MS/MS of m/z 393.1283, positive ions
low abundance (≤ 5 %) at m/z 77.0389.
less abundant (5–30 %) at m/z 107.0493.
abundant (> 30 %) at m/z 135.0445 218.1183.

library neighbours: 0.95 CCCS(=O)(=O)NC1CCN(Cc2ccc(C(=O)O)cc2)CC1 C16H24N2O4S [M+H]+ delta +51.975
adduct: [M+H]+
neutral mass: 392.1206
formula: C19H21FN2O4S
precursor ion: C19H22FN2O4S+
rdbe: 10
groups: carboxylic acid, tertiary amine, sulfonamide, benzene ring, piperidine, aryl fluoride
smiles: O=C(O)c1ccc(CN2CCC(NS(=O)(=O)c3ccc(F)cc3)CC2)cc1
instrument: Bruker timsTOF Pro 2
collision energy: 40 eV
ccs: 191.3
